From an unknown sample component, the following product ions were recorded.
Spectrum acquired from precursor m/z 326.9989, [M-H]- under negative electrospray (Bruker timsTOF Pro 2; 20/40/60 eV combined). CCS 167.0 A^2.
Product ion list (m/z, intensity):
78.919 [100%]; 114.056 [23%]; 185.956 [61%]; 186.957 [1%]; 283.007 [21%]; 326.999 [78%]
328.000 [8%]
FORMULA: C12H13BrN2O4
SMILES: O=C(O)C1CCN(C(=O)Cn2cc(Br)ccc2=O)C1
